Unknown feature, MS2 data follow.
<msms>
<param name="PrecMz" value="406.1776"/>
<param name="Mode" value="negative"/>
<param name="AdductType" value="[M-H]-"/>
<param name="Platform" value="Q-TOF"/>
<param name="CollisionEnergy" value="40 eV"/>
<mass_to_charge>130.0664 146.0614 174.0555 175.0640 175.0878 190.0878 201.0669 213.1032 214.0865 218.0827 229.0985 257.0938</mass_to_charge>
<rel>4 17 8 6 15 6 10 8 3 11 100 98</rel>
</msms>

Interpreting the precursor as [M-H]- gives M = 406.1776 + 1.0073, i.e. 407.1849 Da.
Even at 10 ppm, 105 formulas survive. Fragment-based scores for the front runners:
C16H25N9O2S -0.8 ppm, 100%
C23H25N3O4 +0.9 ppm, 100%
C20H26FN3O5 -1.9 ppm, 100%
C18H26ClN7O2 +3.0 ppm, 100%
C17H26N7O3P +3.4 ppm, 100%
Fragment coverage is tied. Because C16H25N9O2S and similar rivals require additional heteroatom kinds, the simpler C23H25N3O4 is chosen (+0.9 ppm; RDBE 13).
Breaking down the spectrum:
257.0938 C14H13N2O3-, loss of C9H11NO
229.0985 C13H13N2O2-, loss of C10H11NO2
218.0827 C12H12NO3-, loss of C11H12N2O
213.1032 C13H13N2O-, loss of C10H11NO3
201.0669 C11H9N2O2-, loss of C12H15NO2
175.0878 C10H11N2O-, loss of C13H13NO3
146.0614 C9H8NO-, loss of C14H16N2O3
Matched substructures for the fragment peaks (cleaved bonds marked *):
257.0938 *C(=O)CC(*)C(=O)Nc1cccc(C(=O)NC2CC2)c1
201.0669 *C(=O)Nc1cccc(C(=O)NC2CC2)c1
175.0878 *Nc1cccc(C(=O)NC2CC2)c1
Structure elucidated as COc1ccc(C)cc1N1CC(C(=O)Nc2cccc(C(=O)NC3CC3)c2)CC1=O; its formula is C23H25N3O4.
